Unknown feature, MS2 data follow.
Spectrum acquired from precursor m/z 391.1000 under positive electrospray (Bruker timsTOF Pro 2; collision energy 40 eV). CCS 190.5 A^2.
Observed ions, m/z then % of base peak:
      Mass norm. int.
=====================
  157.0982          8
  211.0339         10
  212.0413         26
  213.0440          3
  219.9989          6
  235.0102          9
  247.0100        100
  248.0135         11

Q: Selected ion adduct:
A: [M+H]+
Q: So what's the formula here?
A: C18H19ClN4O2S
Q: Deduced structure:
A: CNC(=O)C1CN(Cc2c(-c3ccc(Cl)cc3)nc3sccn23)CCO1
